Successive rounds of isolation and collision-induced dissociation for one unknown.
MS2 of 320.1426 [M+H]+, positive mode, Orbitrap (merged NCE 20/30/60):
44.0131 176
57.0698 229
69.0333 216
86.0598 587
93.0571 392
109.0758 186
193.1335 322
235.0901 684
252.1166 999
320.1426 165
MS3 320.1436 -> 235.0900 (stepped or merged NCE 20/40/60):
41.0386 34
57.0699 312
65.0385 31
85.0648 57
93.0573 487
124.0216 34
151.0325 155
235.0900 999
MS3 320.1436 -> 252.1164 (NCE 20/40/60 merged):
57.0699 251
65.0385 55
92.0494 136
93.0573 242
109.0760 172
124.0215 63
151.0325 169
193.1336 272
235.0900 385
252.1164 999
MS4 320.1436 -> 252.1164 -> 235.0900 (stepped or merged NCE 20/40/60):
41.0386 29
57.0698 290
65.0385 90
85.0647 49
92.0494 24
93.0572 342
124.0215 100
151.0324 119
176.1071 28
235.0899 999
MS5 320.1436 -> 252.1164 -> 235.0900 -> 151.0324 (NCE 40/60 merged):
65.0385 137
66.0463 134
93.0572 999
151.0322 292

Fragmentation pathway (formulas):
C16H22N3O2S+ -(C4H7NO)-> C12H15N2OS+
C16H22N3O2S+ -(C4H4O)-> C12H18N3OS+ -(H3N)-> C12H15N2OS+ -(C5H8O)-> C7H7N2S+
What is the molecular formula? C16H21N3O2S
Molecular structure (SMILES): CC(C)CC(=O)Nc1ccc(NC(=S)NC(=O)C2CC2)cc1
